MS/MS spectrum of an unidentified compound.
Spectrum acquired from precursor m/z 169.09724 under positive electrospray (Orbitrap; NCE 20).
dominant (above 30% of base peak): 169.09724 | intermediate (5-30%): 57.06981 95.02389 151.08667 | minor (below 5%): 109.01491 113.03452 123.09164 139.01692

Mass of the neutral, [M+H]+ basis: 169.09724 - 1.0073 = 168.0900 Da
Restricting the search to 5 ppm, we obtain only C8H12N2O2 (deviation +0.5 ppm, RDBE 4).
Assign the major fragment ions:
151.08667 C8H11N2O+, loss of water (H2O)
113.03452 C4H5N2O2+, loss of butene (C4H8)
95.02389 C4H3N2O+, loss of C4H10O
57.06981 C4H9+, loss of C4H4N2O2; butyl cation
Pieces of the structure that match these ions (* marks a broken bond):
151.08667 *C(=O)c1ccn(CC(C)C)n1
113.03452 *n1ccc(C(=O)O)n1
95.02389 *C(=O)c1ccn(*)n1
57.06981 *CC(C)C
Annotated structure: 1-ISOBUTYL-1H-PYRAZOLE-3-CARBOXYLIC ACID (C8H12N2O2), c1cc(C(=O)O)nn1CC(C)C
